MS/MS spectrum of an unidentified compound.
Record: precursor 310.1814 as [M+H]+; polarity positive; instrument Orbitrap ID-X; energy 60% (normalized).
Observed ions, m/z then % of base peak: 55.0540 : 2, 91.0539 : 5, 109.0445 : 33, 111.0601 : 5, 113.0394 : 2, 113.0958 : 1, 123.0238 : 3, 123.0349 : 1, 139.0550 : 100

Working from [M+H]+: M = 310.1814 - 1.0073 = 309.1741 Da.
Got 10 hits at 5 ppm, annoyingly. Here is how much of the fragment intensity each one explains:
C17H24FNO3 +0.3 ppm, 99%
C10H24FN7OS -1.9 ppm, 7%
C11H25FN5O2P +3.7 ppm, 7%
C20H23NO2 +4.0 ppm, 5%
Most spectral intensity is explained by C17H24FNO3; it sits at +0.3 ppm with RDBE 6.
Explaining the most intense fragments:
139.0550 C8H8FO+, loss of C9H17NO2
111.0601 C7H8F+, loss of C10H17NO3
109.0445 C7H6F+, loss of C10H19NO3; fluorobenzyl
91.0539 C7H7+, loss of C10H18FNO3; benzyl/tropylium
Proposed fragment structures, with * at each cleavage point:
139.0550 *C(=O)C(*)c1ccc(F)cc1
111.0601 *C(*)c1ccc(F)cc1
109.0445 *C(*)c1ccc(F)cc1
Everything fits COC(=O)C(c1ccc(F)cc1)N(C)CCC1CCOCC1, a C17H24FNO3 molecule.
